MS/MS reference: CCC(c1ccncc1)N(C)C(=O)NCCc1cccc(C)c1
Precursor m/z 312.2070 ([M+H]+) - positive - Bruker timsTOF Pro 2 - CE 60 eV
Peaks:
| m/z | rel. int. | ion |
|---|---|---|
| 70.0659 | 4 | C4H8N+ |
| 72.0817 | 3 | C4H10N+ |
| 77.0391 | 3 | C6H5+ |
| 80.0502 | 100 | C5H6N+ |
| 91.0549 | 7 | C7H7+ |
| 92.0502 | 3 | C6H6N+ |
| 93.0579 | 24 | C6H7N+ |
| 105.0455 | 11 |  |
| 106.0657 | 31 | C7H8N+ |
| 107.0609 | 65 | C6H7N2+ |
| 108.0812 | 35 | C7H10N+ |
| 117.0700 | 4 | C9H9+ |
| 118.0654 | 3 | C8H8N+ |
| 119.0613 | 3 | C7H7N2+ |
| 119.0861 | 4 | C9H11+ |
| 120.0687 | 3 | C7H8N2+ |
| 120.0817 | 4 | C8H10N+ |
| 121.0767 | 27 | C7H9N2+ |
| 135.0925 | 6 | C8H11N2+ |
| 149.1081 | 14 | C9H13N2+ |
